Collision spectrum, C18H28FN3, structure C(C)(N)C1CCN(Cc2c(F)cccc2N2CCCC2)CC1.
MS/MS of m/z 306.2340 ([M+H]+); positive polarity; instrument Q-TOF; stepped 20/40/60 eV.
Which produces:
[
109.0454/11
135.0486/3
136.0568/13
176.0877/3
178.1032/100
306.2345/4
]
